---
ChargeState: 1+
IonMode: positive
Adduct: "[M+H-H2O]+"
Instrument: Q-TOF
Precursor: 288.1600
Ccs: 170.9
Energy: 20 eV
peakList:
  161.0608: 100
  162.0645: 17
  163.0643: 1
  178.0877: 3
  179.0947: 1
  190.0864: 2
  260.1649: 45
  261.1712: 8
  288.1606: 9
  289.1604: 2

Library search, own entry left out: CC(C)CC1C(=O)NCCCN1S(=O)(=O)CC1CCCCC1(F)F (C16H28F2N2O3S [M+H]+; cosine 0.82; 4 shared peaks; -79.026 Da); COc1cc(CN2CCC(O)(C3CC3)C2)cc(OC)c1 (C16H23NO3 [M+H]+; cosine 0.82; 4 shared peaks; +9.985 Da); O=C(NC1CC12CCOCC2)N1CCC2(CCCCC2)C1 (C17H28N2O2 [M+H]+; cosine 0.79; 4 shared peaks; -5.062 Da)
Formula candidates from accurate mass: C17H23NO4 (+1.9 ppm), C10H20F5N5 (-2.0 ppm), C15H28FNS2 (-4.7 ppm), C15H20FN5O (-6.2 ppm), C17H24ClN3 (-8.5 ppm); 19 CHNOPSFCl formulas within 10 ppm
Formula: C17H23NO4
Top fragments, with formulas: 260.1649 C16H22NO2+; 161.0608 C10H9O2+
Q: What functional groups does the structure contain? carboxylic acid; amide; benzene ring
Best-matching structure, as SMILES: CCC(CC)(CNC(=O)c1ccc2c(c1)CCOC2)C(=O)O
